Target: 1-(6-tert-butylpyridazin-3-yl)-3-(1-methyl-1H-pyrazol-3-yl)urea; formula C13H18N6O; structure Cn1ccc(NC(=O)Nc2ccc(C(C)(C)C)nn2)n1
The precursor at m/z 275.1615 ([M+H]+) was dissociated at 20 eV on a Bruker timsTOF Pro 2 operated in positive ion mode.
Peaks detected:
Peak m/z = 98.072 124.051 152.119 178.099 275.162
I = 6 37 100 7 21
CCS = 167.2
